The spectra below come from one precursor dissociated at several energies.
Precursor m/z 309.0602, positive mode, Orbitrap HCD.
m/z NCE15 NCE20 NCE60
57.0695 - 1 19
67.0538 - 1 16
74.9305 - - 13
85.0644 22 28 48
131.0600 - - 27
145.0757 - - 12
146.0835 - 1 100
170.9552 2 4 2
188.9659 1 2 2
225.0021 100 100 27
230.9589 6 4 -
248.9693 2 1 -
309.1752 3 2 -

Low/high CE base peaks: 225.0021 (C9H10BrN2+) / 146.0835 (C9H10N2+).
Precursor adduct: [M+H]+
What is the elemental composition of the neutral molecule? C14H17BrN2O
Putative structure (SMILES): Cc1cc2c(cnn2C2CCCCO2)c(Br)c1C
